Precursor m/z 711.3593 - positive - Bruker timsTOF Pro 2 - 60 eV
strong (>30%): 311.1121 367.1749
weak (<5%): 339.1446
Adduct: [2M+Na]+
Neutral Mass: 344.1848
Formula: C18H24N4O3
Fragments: 367.1749 C18H24N4NaO3+; 311.1121 C14H16N4NaO3+
Smiles: CCOC(=O)c1cccc(N(CC)C(=O)c2ncn(C(C)(C)C)n2)c1
Name: ethyl 3-(N-ethyl-1-tert-butyl-1H-1,2,4-triazole-3-amido)benzoate
